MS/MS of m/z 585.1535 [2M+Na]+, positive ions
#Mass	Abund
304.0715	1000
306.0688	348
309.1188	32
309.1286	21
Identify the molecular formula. C14H16ClNO3. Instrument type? Bruker timsTOF Pro 2. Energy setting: 20 eV. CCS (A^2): 233.8.
